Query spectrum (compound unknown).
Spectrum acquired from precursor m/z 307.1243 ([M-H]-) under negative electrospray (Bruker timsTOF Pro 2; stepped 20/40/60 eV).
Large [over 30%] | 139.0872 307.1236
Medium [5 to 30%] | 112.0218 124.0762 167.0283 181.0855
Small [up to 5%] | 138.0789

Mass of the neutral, [M-H]- basis: 307.1243 + 1.0073 = 308.1316 Da
Accurate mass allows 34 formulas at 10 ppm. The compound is C14H20N4O2S (+2.9 ppm, 7 rings plus double bonds).
Breaking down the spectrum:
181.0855 C8H11N3O2-, loss of C6H8NS
167.0283 C7H7N2OS-, loss of C7H12N2O
139.0872 C7H11N2O-, loss of C7H8N2OS
124.0762 C7H10NO-, loss of C7H9N3OS
112.0218 C5H6NS-, loss of C9H13N3O2
Annotated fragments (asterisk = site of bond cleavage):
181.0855 *NC(=O)Nc1cc(C(C)(C)C)on1
167.0283 *C(=O)NCc1nc(C)c(C)s1
139.0872 *Nc1cc(C(C)(C)C)on1
124.0762 *c1cc(C(C)(C)C)on1
Formula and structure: C14H20N4O2S; s1c(CNC(=O)Nc2cc(C(C)(C)C)on2)nc(C)c1C
